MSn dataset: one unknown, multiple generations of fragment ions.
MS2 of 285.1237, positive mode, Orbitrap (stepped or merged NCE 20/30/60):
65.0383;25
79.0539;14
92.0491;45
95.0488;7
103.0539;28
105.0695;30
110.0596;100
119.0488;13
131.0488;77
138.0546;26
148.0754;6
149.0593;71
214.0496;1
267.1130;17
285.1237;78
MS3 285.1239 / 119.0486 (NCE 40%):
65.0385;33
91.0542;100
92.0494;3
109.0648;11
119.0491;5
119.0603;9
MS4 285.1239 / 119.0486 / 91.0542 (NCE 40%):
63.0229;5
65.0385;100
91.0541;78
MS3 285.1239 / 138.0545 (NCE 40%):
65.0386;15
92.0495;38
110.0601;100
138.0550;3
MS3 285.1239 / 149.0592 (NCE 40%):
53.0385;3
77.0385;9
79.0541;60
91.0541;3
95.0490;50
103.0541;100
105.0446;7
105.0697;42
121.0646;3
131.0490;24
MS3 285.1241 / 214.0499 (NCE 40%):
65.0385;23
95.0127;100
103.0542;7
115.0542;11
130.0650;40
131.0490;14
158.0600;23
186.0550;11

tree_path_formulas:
C16H17N2O3+, minus C8H10N2O2 gives C8H7O+, minus CO gives C7H7+
C16H17N2O3+, minus C7H8N2O gives C9H9O2+
Adduct	[M+H]+
Formula	C16H16N2O3
Smiles	C(Cc1ccc(C(=O)O)cc1)NC(=O)c1cccc(C)n1
